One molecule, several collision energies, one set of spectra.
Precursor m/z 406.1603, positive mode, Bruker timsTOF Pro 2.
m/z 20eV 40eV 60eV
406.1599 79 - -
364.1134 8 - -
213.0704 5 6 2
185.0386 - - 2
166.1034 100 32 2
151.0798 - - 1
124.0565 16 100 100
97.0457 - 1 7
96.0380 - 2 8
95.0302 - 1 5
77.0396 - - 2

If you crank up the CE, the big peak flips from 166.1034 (C10H13FN+) to 124.0565 (C7H7FN+).
{"adduct": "[M+H]+", "fragments": "166.1034 C10H13FN+; 124.0565 C7H7FN+", "formula": "C20H24FN3O3S", "smiles": "S(N)(=O)(=O)c1ccc2c(c1)CC(C)N2C(=O)CN(c1ccc(F)cc1)C(C)C", "name": "1-{2-[(4-fluorophenyl)(propan-2-yl)amino]acetyl}-2-methyl-2,3-dihydro-1H-indole-5-sulfonamide"}
